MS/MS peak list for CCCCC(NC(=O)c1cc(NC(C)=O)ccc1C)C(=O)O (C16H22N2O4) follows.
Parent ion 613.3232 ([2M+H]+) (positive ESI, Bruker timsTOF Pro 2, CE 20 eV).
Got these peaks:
(86.0960,38) "C5H12N+"; (176.0702,111) "C10H10NO2+"; (176.0766,68); (307.1649,999) "C16H23N2O4+"
Collision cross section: 247.0
